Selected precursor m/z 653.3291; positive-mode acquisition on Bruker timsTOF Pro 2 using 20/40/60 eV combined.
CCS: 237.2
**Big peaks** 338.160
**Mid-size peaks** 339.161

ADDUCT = [2M+Na]+
FORMULA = C16H21N5O2
RDBE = 9
